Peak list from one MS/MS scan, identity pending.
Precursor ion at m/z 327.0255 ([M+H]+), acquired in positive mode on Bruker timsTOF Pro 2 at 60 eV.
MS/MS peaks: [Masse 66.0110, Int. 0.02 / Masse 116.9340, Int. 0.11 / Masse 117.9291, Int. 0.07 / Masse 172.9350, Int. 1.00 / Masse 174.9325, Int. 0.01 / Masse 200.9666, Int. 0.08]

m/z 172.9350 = C4H2BrN2O+
State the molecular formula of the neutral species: C12H12BrFN4O
What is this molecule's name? 4-bromo-1-ethyl-N-(3-fluoropyridin-2-yl)-N-methyl-1H-pyrazole-3-carboxamide
Give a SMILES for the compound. CCn1cc(Br)c(C(=O)N(C)c2ncccc2F)n1
